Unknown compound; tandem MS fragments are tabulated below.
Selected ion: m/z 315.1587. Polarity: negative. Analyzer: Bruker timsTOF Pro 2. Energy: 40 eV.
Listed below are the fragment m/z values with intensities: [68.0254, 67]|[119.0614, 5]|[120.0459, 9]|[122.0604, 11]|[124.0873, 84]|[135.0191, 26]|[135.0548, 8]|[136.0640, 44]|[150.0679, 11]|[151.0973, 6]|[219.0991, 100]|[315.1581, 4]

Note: [M-H]- assumed; M = 315.1587 + 1.0073 = 316.1660 Da.
28 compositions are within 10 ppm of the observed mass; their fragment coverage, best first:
C13H25N4O3P -1.4 ppm, 100%
C15H20N6O2 +3.8 ppm, 100%
C10H18F2N10 -7.7 ppm, 93%
C10H20F4N6O +7.9 ppm, 87%
C10H23F3N6S +0.9 ppm, 82%
Tied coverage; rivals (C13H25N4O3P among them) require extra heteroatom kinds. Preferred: C15H20N6O2, +3.8 ppm, RDBE 9.
Interpreting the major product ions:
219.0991 C9H11N6O-, loss of C6H8O
136.0640 C5H6N5-, loss of C10H13NO2
135.0191 C6H3N2O2-, loss of C9H16N4
124.0873 C6H10N3-, loss of C9H9N3O2
68.0254 C2H2N3-, loss of C13H17N3O2
Portions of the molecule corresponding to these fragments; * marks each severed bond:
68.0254 *n1cncn1
Result: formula C15H20N6O2, SMILES O=C(Nc1noc2c1CCCC2)N1CCC(n2cncn2)CC1
